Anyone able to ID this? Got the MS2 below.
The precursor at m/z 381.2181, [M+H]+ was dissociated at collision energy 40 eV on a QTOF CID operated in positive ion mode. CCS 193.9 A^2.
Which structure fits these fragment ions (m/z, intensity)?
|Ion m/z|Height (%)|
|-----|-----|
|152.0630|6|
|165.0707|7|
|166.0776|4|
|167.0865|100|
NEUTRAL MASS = 380.2100
FRAGMENTS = 167.0865 C13H11+; 166.0776 C13H10+; 165.0707 C13H9+
FORMULA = C23H28N2O3
GROUPS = ester, amide, methoxy, tertiary amine, benzene ring, piperidine
SMILES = c1ccccc1C(c1ccccc1)N(C)CC(=O)N1CCC(C(=O)OC)CC1
